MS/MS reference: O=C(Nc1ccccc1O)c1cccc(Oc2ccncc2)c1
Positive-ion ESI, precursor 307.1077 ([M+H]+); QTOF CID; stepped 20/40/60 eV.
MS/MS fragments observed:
small peaks (0-5%): 115.0550 139.0549 140.0510 [C10H6N+] 142.0657 [C10H8N+] 154.0658 [C11H8N+] 166.0657 [C12H8N+] 194.0611 [C13H8NO+] 197.0717 [C12H9N2O+] 198.0573 [C12H8NO2+]
mid-size peaks (5-30%): 170.0608 [C11H8NO+] 289.0979 [C18H13N2O2+]
big peaks (30-100%): 171.0686 [C11H9NO+] 307.1089 [C18H15N2O3+]
CCS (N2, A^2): 180.8
